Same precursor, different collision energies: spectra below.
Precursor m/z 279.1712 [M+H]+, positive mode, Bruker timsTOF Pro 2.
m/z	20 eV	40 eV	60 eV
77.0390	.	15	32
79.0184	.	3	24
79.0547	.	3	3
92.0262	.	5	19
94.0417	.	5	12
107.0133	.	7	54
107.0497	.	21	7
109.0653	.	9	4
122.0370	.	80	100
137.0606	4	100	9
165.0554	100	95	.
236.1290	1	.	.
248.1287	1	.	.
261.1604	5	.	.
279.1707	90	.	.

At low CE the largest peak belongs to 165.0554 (C9H9O3+); by high CE, 122.0370 (C7H6O2+) is largest.
fragments	165.0554 C9H9O3+, 137.0606 C8H9O2+, 122.0370 C7H6O2+, 107.0497 C7H7O+, 94.0417 C6H6O+, 92.0262 C6H4O+, 79.0184 C5H3O+, 77.0390 C6H5+
formula	C15H22N2O3
smiles	CNCC1CCN(C(=O)c2cc(OC)cc(OC)c2)C1
name	{[1-(3,5-dimethoxybenzoyl)pyrrolidin-3-yl]methyl}(methyl)amine
